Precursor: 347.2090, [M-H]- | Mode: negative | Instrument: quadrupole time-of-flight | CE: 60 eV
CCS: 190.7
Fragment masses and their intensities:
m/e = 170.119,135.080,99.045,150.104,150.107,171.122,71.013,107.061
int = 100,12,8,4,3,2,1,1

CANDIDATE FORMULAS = C18H28N4O3 (+0.4 ppm), C18H36O2S2 (+1.7 ppm), C14H24N10O (+8.1 ppm), C14H32N6S2 (+9.4 ppm); 20 CHNOPSFCl formulas within 10 ppm
FORMULA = C18H28N4O3
PRECURSOR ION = C18H27N4O3-
SMILES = Cc1ccc(NC(=O)NC(C)C2CC(C(=O)O)C2(C)C)c(N(C)C)n1
